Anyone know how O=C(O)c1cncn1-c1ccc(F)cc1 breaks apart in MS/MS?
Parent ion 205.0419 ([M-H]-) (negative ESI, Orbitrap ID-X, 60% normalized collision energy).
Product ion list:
#mass/charge|norm. int.|label
50.0031|44|C3N-
67.0296|8|C3H3N2-
90.0343|11|
110.0406|100|
134.0405|3|
